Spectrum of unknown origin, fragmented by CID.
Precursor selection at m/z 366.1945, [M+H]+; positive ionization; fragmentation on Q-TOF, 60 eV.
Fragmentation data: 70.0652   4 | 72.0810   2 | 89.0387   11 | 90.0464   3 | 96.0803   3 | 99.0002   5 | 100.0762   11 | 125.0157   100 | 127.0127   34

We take [M+H]+, so the intact neutral weighs 366.1945 - 1.0073 = 365.1872 Da.
The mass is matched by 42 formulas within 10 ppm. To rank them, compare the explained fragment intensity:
C19H28ClN3O2 +0.6 ppm, 100%
C18H28N3O3P +1.1 ppm, 100%
C17H24FN5O3 +2.5 ppm, 100%
The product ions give C19H28ClN3O2 and C18H28N3O3P the same support; formula: C19H28ClN3O2 (+0.6 ppm, RDBE 7).
Interpretation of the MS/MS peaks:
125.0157 C7H6Cl+, loss of C12H23N3O2; chlorobenzyl
100.0762 C5H10NO+, loss of C14H19ClN2O; methylene-morpholinium
96.0803 C6H10N+, loss of C13H19ClN2O2
89.0387 C7H5+, loss of C12H24ClN3O2
70.0652 C4H8N+, loss of C15H21ClN2O2
Cleaved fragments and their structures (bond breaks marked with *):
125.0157 *Cc1ccccc1Cl
100.0762 *C1CN(C)CCO1
89.0387 *Cc1ccccc1*
70.0652 *CCN(C)C*
With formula C19H28ClN3O2, the structure that explains the spectrum is CN1CCOC(C(=O)NCC2CCN(Cc3ccccc3Cl)CC2)C1.
